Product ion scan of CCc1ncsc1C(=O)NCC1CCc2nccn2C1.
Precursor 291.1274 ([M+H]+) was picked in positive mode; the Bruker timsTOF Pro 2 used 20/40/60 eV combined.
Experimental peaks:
291.1280 999 C14H19N4OS+
140.0171 515 C6H6NOS+
135.0922 149 C8H11N2+
121.0764 98 C7H9N2+
112.0219 78 C5H6NS+
85.0110 142
81.0450 52 C4H5N2+
CCS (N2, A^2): 169.7
